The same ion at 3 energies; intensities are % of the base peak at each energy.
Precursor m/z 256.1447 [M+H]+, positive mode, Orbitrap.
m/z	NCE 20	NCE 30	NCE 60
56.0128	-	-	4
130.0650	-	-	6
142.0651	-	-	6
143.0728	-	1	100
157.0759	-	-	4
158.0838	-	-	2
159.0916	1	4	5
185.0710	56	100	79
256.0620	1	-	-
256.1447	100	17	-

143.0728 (C10H9N+) becomes the base peak at high energy, while 256.1447 (C15H18N3O+) holds that role at low energy.
{"fragments": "185.0710 C11H9N2O+; 143.0728 C10H9N+", "formula": "C15H17N3O", "smiles": "O=C(NCc1ccc2ncccc2c1)NCC1CC1"}
